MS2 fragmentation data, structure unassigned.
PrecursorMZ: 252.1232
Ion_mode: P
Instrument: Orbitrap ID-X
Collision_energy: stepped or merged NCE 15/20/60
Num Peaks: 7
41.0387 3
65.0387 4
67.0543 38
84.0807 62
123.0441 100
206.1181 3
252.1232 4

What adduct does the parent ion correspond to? [M+H]+. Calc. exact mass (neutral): 251.1158. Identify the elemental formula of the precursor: C13H18NO4+. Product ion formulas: 123.0441 C7H7O2+; 84.0807 C5H10N+; 67.0543 C5H7+; 65.0387 C5H5+. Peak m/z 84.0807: C5H10N+. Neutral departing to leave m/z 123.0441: C6H11NO2. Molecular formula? C13H17NO4. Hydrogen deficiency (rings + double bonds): 6. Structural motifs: carboxylic acid, amide, furan. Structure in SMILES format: Cc1cc(C(=O)N(C2CC2)C(C)C(=O)O)oc1C.
